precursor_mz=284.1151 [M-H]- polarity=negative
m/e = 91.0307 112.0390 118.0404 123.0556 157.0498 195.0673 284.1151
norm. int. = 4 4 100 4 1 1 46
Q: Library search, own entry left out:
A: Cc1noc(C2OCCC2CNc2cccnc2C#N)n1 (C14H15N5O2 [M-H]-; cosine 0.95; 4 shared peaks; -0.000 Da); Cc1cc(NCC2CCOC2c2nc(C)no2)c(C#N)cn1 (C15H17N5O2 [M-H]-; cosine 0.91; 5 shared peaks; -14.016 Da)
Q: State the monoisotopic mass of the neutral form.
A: 285.1226
Q: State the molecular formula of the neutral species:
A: C14H15N5O2
Q: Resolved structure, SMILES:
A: c1nccc(C#N)c1NCC1CCOC1c1nc(C)no1
Q: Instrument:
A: Bruker timsTOF Pro 2
Q: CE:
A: 20/40/60 eV combined
Q: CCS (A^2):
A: 164.4
